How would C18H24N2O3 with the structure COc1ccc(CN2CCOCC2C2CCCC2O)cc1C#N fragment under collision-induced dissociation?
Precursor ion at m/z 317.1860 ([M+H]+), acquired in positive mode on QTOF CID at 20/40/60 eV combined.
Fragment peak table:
+++ >30%:
146.0610
++ 5-30%:
91.0548 119.0498 317.1869
+ <5%:
77.0395 118.0656 170.1185
Ion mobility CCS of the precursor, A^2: 179.4
